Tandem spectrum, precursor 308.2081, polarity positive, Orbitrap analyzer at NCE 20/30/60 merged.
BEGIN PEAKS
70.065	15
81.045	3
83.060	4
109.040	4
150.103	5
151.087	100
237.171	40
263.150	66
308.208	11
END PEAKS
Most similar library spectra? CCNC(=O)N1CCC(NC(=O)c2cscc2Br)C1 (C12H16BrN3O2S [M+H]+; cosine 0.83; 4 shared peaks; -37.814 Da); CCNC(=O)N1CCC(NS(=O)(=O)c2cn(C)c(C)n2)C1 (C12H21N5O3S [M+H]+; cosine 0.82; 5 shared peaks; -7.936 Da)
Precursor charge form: [M+H]+
What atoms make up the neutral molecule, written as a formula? C15H25N5O2
From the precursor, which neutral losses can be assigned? C2H7N (dimethylamine or ethylamine) to 263.150
Unsaturation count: 6
Structure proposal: c1(C(C)C)cc(C(=O)NC2CCN(C(=O)NCC)C2)n(C)n1
